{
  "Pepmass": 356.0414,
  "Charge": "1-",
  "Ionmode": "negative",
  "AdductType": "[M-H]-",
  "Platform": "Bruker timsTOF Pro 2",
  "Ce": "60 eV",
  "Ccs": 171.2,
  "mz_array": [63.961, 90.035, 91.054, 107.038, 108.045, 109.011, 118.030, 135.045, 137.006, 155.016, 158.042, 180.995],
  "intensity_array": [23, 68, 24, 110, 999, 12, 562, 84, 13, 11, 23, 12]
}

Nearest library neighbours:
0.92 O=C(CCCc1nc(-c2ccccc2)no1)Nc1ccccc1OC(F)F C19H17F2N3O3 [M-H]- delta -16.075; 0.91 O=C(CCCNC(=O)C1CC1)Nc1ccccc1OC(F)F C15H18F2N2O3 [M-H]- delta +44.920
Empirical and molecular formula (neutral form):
C15H13F2NO5S
Fragment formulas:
118.030 C7H4NO-, 108.045 C6H6NO-, 107.038 C6H5NO-
Anyone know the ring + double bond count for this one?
9
Which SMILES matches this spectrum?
Cc1ccc(C(=O)O)cc1S(=O)(=O)Nc1ccccc1OC(F)F
